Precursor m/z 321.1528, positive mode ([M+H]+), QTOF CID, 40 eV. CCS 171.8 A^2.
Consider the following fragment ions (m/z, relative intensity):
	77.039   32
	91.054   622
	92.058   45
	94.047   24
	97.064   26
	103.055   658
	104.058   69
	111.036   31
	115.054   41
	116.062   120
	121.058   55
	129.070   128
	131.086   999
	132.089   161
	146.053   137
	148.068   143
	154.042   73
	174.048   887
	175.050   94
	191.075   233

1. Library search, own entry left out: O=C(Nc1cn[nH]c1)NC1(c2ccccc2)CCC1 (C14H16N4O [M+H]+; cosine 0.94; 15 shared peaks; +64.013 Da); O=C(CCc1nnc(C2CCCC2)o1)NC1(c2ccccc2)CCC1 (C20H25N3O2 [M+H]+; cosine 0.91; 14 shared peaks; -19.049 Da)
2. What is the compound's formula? C16H18F2N4O
3. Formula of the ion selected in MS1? C16H19F2N4O+
4. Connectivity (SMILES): C1CCC1(NC(=O)Nc1cnn(CC(F)F)c1)c1ccccc1
5. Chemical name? 1-[1-(2,2-difluoroethyl)-1H-pyrazol-4-yl]-3-(1-phenylcyclobutyl)urea
